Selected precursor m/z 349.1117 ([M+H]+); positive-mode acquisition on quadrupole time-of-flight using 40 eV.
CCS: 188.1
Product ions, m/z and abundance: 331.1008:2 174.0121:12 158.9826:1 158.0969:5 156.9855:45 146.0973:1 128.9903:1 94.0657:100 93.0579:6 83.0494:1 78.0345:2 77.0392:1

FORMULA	C18H18ClFN2O2
SMILES	O=C(c1ccc(F)cc1Cl)N1CCC(O)(Cc2ccncc2)CC1
